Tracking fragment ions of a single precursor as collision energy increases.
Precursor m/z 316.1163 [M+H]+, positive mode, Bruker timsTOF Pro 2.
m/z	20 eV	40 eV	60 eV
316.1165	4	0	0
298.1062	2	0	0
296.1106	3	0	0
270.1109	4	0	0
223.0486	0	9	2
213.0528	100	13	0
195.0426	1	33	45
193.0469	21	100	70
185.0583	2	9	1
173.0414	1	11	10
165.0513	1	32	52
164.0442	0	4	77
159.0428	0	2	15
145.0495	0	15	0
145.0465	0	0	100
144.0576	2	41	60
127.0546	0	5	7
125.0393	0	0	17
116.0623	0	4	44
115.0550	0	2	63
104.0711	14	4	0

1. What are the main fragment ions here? 213.0528 C11H8F3O+, 195.0426 C11H6F3+, 165.0513 C10H7F2+, 159.0428 C8H6F3+, 116.0623 C9H8+, 104.0711 C4H10NO2+
2. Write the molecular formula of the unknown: C15H16F3NO3
3. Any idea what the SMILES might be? CC(C(=O)O)N(C)C(=O)C1CC1c1ccccc1C(F)(F)F
